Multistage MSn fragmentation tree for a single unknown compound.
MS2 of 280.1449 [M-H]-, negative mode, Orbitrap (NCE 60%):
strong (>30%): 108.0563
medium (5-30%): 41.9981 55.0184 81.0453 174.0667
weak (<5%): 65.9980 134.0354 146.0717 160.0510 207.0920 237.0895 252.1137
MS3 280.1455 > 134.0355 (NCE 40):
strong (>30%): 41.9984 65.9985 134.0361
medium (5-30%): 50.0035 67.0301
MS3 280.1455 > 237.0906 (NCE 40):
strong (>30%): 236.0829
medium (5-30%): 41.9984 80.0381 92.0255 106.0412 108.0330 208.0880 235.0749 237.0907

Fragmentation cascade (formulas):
C17H18N3O- -(C11H14)-> C6H4N3O-
C17H18N3O- -(C3H7)-> C14H11N3O-
Formula	C17H19N3O
Smiles	Cc1ncc(NC(=O)C2(Cc3ccccc3)CCC2)cn1
